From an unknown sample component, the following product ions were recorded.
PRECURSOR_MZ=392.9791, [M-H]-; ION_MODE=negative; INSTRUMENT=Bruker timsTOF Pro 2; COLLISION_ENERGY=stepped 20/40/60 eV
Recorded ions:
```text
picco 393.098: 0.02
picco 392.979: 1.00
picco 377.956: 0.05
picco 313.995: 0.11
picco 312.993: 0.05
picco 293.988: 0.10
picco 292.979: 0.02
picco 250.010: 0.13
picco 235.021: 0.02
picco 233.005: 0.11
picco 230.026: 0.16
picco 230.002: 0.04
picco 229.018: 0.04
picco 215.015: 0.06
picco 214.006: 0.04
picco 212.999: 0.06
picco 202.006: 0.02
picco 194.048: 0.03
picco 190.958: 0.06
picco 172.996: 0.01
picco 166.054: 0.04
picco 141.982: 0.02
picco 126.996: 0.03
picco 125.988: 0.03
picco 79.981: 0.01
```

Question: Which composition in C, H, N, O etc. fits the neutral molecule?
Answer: C13H12ClFN2O5S2
Question: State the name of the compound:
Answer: 3-chloro-N-(2-fluoro-4-sulfamoylphenyl)-4-methoxybenzene-1-sulfonamide
Question: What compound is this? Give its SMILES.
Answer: COc1ccc(S(=O)(=O)Nc2ccc(S(N)(=O)=O)cc2F)cc1Cl
